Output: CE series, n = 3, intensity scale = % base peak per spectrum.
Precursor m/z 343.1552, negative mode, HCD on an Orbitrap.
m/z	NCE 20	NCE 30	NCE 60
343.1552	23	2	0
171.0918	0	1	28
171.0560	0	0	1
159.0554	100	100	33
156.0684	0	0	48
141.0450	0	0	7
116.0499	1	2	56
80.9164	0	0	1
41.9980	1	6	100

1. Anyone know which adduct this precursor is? [M-H]-
2. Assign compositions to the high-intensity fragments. 171.0918 C11H11N2-; 156.0684 C10H8N2-; 116.0499 C8H6N-; 41.9980 CNO-
3. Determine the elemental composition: C21H20N4O
4. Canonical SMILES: C(Cc1ccc(-c2ccnn2C)cc1)NC(=O)c1cc2ccccc2[nH]1
